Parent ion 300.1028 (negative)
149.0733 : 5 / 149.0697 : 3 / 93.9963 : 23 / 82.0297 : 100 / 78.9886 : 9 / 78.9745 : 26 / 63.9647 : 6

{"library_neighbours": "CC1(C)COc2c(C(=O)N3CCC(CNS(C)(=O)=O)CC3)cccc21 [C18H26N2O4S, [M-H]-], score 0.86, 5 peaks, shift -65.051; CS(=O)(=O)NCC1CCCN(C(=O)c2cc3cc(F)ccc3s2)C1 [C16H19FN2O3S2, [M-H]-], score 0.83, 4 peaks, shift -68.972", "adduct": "[M-H]-", "candidate_formulas": "C20H15NO2 (-0.7 ppm), C12H19N3O4S (+1.5 ppm), C15H15F4NO (+3.7 ppm), C13H20NO5P (+7.2 ppm), C12H19F4NOS (-7.5 ppm); 43 CHNOPSFCl formulas within 10 ppm", "formula": "C12H19N3O4S", "precursor_ion": "C12H18N3O4S-", "rdbe": "5", "smiles": "Cc1cc(C(=O)N2CCCCC2CNS(C)(=O)=O)no1", "instrument": "Bruker timsTOF Pro 2", "collision_energy": "60 eV", "ccs": "168.6"}
